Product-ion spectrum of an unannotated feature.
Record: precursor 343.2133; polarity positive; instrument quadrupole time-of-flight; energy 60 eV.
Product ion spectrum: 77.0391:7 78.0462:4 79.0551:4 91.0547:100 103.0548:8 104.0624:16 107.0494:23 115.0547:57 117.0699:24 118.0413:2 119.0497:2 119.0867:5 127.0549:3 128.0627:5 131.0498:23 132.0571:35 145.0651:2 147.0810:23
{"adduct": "[M+H]+", "formula": "C19H26N4O2", "smiles": "COc1ccccc1C=CCN1CCCC(O)(Cc2nncn2C)C1"}
